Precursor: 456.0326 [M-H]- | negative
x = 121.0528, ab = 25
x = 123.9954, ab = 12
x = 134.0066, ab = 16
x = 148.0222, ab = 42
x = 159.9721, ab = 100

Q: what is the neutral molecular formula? C22H17Cl2N3O2S. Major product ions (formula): 159.9721 C6H4Cl2N-, 148.0222 C8H6NS-, 134.0066 C7H4NS-. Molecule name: diflapolin. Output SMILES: Cc1cc(OCc2nc3ccccc3s2)ccc1NC(=O)Nc1ccc(Cl)c(Cl)c1. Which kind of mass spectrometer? Orbitrap ID-X. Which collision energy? 60% (normalized).
